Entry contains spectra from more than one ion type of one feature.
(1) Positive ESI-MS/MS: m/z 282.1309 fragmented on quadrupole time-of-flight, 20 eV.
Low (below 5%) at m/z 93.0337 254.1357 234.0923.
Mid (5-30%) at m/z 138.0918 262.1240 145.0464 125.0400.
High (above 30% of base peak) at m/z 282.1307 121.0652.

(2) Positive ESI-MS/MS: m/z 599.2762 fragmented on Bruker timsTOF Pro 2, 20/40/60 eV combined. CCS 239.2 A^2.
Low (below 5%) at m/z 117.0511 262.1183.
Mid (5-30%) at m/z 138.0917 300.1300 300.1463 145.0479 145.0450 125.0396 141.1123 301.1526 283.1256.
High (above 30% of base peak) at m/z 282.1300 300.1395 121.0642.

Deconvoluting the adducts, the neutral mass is 299.1342 from 282.1309 as [M+H-H2O]+; 299.1345 from 599.2762 as [2M+H]+.
Which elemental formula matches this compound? C15H19F2NO3
Fragment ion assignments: from the [M+H-H2O]+ precursor, 262.1240 C15H17FNO2+, 145.0464 C7H7F2O+, 138.0918 C8H12NO+, 125.0400 C7H6FO+, 121.0652 C8H9O+
Enter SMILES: OC(=O)C1C2CCC(C2)C1NC(=O)C1C2CCC(F)(F)C21
